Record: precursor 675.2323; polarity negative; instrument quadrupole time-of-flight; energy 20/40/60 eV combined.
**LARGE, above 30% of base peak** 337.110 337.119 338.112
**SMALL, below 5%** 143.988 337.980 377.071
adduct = [2M-H]-
formula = C18H18N4OS
precursor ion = C36H35N8O2S2-
